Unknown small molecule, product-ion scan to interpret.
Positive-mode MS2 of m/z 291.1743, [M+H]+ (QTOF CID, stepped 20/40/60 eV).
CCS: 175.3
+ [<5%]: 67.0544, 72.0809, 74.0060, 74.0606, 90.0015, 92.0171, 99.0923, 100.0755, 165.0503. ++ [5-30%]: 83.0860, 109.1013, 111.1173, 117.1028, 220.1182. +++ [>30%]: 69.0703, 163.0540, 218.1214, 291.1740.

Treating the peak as [M+H]+ leaves a neutral of 291.1743 - 1.0073 = 290.1670 Da.
Accurate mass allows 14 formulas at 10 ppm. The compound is C13H26N2O3S (+2.1 ppm, 2 rings plus double bonds).
Explaining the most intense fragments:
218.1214 C10H20NO2S+, loss of C3H7NO
117.1028 C5H13N2O+, loss of C8H14O2S
111.1173 C8H15+, loss of C5H12N2O3S
109.1013 C8H13+, loss of C5H14N2O3S
99.0923 C5H11N2+, loss of C8H16O3S
83.0860 C6H11+, loss of C7H16N2O3S
72.0809 C4H10N+, loss of C9H17NO3S
69.0703 C5H9+, loss of C8H18N2O3S
Fragment-to-structure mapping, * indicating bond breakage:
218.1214 *C(C)NS(=O)(=O)CCC1CCCCC1
117.1028 *NC(C)C(=O)NCC
111.1173 *CCC1CCCCC1
109.1013 *CCC1CCCCC1
Spectrum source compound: CCNC(=O)C(C)NS(=O)(=O)CCC1CCCCC1, C13H26N2O3S.
Stereoisomers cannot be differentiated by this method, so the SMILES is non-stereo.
